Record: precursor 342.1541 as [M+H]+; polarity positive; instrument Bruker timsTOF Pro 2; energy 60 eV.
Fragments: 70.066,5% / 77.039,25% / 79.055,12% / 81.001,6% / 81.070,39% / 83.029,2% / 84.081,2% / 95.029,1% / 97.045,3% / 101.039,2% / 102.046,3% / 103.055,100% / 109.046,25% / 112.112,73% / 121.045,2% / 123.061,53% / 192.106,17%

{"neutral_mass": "341.1461", "diagnostic_ions": "109.046 = fluorobenzyl, 77.039 = phenyl", "formula": "C17H24FNO3S", "smiles": "CN(C(=O)CCc1cccc(F)c1)C1CCCCC1S(C)(=O)=O", "name": "3-(3-fluorophenyl)-N-(2-methanesulfonylcyclohexyl)-N-methylpropanamide"}
